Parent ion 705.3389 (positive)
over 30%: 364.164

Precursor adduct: [2M+Na]+
MolecularFormula: C19H23N3O3
Instrument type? Bruker timsTOF Pro 2
Which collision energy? 20 eV
CCS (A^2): 251.4
